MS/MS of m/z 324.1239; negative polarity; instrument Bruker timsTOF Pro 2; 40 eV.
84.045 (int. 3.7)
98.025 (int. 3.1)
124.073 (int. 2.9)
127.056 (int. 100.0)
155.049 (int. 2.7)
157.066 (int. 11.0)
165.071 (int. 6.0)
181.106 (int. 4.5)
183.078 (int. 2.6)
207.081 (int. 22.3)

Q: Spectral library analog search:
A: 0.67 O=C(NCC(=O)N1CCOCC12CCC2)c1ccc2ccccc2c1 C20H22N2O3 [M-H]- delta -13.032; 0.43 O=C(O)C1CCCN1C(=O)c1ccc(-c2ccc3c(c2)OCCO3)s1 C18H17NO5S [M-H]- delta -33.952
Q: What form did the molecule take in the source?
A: [M-H]-
Q: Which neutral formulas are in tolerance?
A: C17H21F2NOS (0.0 ppm), C19H19NO4 (-0.7 ppm), C10H18F3N7S (+4.7 ppm), C12H19ClF3N5 (+9.4 ppm); 45 CHNOPSFCl formulas within 10 ppm
Q: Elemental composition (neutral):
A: C19H19NO4
Q: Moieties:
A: carboxylic acid, amide, benzene ring
Q: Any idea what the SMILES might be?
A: O=C(N1CC(OCc2cccc3ccccc23)C1)C1(C(=O)O)CC1
Q: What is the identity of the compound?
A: 1-{3-[(naphthalen-1-yl)methoxy]azetidine-1-carbonyl}cyclopropane-1-carboxylic acid
